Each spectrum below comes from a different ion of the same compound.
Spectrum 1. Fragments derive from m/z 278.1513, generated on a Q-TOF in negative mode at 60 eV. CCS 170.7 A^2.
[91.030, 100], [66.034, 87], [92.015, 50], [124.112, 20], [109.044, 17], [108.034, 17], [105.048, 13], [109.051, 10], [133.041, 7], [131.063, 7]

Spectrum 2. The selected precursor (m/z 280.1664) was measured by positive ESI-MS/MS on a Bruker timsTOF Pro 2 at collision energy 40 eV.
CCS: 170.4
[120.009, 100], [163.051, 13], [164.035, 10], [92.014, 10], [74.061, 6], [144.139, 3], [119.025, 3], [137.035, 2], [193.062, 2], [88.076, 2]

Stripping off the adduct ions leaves 279.1586 from 278.1513 as [M-H]-, 279.1591 from 280.1664 as [M+H]+.
Q: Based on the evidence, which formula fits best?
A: C14H21N3O3
Q: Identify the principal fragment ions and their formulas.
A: from the [M-H]- precursor, 124.112 C8H14N-, 108.034 C5H4N2O-, 92.015 C5H2NO-, 91.030 C5H3N2-, 66.034 C4H4N-
Q: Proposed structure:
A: CC(C)(C)C1CN(C(=O)c2ccc(C(N)=O)[nH]2)CCO1
